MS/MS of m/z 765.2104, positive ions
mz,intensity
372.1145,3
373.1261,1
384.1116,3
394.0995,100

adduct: [2M+Na]+
formula: C16H16F3N3O4
instrument: Bruker timsTOF Pro 2
collision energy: 40 eV
ccs: 247.4
